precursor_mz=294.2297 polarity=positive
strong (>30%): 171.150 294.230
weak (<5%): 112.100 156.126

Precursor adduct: [M+H]+
So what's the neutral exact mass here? 293.2216
Formula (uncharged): C15H27N5O
State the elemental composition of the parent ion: C15H28N5O+
Which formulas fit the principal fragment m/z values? 171.150 C9H19N2O+
Which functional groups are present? methoxy, tertiary amine, piperazine
Can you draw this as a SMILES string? COCCN1CCN(Cc2nnc3n2CCCC3)CC1C
MS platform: Bruker timsTOF Pro 2
Energy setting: 20 eV
CCS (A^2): 169.1
